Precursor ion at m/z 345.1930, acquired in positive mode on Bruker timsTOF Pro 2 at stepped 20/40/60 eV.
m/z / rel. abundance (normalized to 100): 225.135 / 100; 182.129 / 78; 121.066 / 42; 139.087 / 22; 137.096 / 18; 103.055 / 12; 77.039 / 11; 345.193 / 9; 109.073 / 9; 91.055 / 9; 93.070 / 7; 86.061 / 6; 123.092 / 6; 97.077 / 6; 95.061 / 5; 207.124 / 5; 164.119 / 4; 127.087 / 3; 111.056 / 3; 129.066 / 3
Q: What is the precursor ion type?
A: [M+H]+
Q: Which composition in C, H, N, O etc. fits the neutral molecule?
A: C18H24N4O3
Q: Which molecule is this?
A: 2-(1-ethyl-1H-pyrazol-4-yl)-N-[(1R)-1-(3-hydroxyphenyl)ethyl]morpholine-4-carboxamide
Q: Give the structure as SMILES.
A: c1(C(C)NC(=O)N2CCOC(c3cnn(CC)c3)C2)cccc(O)c1
